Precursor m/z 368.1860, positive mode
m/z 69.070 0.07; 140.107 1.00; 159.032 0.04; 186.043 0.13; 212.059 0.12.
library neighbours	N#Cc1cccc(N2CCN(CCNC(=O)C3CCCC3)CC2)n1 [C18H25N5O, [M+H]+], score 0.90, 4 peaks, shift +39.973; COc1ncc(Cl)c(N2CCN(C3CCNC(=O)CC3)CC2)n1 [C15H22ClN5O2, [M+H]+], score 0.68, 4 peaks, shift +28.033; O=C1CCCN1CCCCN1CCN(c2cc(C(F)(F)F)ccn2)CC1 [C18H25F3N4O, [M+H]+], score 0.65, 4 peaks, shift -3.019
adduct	[M+H]+
neutral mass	367.1775
formula	C17H26ClN5O2
smiles	COc1ncc(Cl)c(N2CCN(CCNC(=O)C3CCCC3)CC2)n1
instrument	Bruker timsTOF Pro 2
collision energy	60 eV
ccs	193.7
